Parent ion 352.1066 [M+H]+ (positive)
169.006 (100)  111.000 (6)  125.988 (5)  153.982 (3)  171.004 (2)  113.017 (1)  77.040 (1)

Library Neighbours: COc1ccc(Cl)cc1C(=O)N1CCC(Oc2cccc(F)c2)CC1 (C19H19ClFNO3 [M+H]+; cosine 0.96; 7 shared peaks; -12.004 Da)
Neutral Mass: 351.0986
Formula: C16H18ClN3O4
Fragments: 169.006 C8H6ClO2+, 111.000 C6H4Cl+
Smiles: c1(C(=O)NCC2CCOC2c2nc(C)no2)cc(Cl)ccc1OC
Name: 5-chloro-2-methoxy-N-{[(2S,3S)-2-(3-methyl-1,2,4-oxadiazol-5-yl)oxolan-3-yl]methyl}benzamide
Instrument: Bruker timsTOF Pro 2
Collision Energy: 40 eV
Ccs: 180.6
